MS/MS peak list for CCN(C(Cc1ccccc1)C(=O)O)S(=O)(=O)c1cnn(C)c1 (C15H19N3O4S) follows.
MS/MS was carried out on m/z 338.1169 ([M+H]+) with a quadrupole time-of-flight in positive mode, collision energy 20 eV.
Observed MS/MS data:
131.050  7 (C9H7O+)
145.007  29 (C4H5N2O2S+)
146.096  6 (C10H12N+)
147.105  7 (C10H13N+)
148.112  100 (C10H14N+)
210.059  7 (C10H12NO2S+)
292.112  86 (C14H18N3O2S+)
338.117  67 (C15H20N3O4S+)
CCS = 257.1
